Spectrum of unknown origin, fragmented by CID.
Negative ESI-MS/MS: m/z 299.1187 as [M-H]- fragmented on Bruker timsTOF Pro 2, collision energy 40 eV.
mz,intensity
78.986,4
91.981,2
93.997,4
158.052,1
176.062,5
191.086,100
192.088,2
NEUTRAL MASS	300.1256
PRECURSOR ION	C12H19N4O3S-
FRAGMENTS	191.086 C7H15N2O2S-, 176.062 C6H12N2O2S-, 93.997 CH4NO2S-, 78.986 CH3O2S-
FORMULA	C12H20N4O3S
RDBE	5
GROUPS	amide, sulfonamide, piperidine, pyrazole
SMILES	CS(=O)(=O)NCC1CCCN(C(=O)Cn2cccn2)C1
